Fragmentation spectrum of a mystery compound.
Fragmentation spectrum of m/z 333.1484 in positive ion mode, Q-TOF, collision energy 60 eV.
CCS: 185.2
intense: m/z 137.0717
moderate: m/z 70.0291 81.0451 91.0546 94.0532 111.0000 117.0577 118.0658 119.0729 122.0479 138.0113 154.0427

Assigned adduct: [M+H]+. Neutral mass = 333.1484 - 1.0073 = 332.1411 Da.
Even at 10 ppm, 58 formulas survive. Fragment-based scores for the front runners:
C12H18F2N6O3 +0.8 ppm, 100%
C17H21ClN4O +2.2 ppm, 100%
C16H21N4O2P +2.7 ppm, 100%
On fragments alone C17H21ClN4O and C12H18F2N6O3 are a draw. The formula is C17H21ClN4O (+2.2 ppm, RDBE 9).
Given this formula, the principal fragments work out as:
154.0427 C8H9ClN+, loss of C9H13N3O
138.0113 C7H5ClN+, loss of C10H17N3O
137.0717 C7H9N2O+, loss of C10H13ClN2
119.0729 C8H9N+, loss of C9H13ClN3O
118.0658 C8H8N+, loss of C9H14ClN3O
117.0577 C8H7N+, loss of C9H15ClN3O
111.0000 C6H4Cl+, loss of C11H18N4O
94.0532 C5H6N2+, loss of C12H16ClN2O
81.0451 C4H5N2+, loss of C13H17ClN2O
Give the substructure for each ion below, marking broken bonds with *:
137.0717 *C(=O)c1cc(CC)nn1C
111.0000 *c1ccccc1Cl
81.0451 *c1cc(*)n(C)n1
Verdict: 1-(2-chlorophenyl)-4-(3-ethyl-1-methyl-1H-pyrazole-5-carbonyl)piperazine, formula C17H21ClN4O, SMILES CCc1cc(C(=O)N2CCN(c3ccccc3Cl)CC2)n(C)n1.
